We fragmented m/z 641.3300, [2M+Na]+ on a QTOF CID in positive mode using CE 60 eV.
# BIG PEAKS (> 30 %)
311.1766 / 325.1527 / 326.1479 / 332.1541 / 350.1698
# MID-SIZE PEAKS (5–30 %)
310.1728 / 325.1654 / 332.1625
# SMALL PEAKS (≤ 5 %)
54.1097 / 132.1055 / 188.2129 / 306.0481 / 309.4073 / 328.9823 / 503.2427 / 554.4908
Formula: C15H23N3O4
Rdbe: 6
Groups: amide; piperidine
Smiles: Cc1noc(C2(C)CCN(C(=O)C3OCCOC3C)CC2)n1
